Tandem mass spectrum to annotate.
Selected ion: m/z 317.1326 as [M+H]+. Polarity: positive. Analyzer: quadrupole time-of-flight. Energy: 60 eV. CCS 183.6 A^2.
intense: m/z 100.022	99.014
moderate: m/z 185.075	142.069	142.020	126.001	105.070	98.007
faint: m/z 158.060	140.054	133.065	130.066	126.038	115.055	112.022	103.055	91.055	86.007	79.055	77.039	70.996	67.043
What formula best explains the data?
C17H20N2O2S
Structure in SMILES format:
CC(C)Cc1ncc(C(=O)NC2c3ccccc3CC2O)s1
